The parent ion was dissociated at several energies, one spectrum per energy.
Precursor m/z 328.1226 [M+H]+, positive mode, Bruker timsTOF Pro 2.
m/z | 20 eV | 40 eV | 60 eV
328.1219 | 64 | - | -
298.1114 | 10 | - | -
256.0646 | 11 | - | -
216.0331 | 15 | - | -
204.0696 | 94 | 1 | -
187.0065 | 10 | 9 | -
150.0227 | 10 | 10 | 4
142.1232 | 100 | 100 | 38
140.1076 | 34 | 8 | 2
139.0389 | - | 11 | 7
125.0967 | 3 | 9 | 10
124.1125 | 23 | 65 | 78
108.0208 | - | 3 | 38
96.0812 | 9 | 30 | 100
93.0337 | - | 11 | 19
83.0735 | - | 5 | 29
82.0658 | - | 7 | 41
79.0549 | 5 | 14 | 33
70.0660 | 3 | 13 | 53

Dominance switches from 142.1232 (C8H16NO+) to 96.0812 (C6H10N+) across the collision energy range.
Top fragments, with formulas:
298.1114 C14H20NO4S+; 256.0646 C11H14NO4S+; 216.0331 C8H10NO4S+; 204.0696 C8H14NO3S+; 142.1232 C8H16NO+; 140.1076 C8H14NO+; 124.1125 C8H14N+; 108.0208 C6H4O2+
What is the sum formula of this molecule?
C15H21NO5S
What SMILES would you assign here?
COc1cccc(O)c1S(=O)(=O)N1CCCC1C1CCCO1
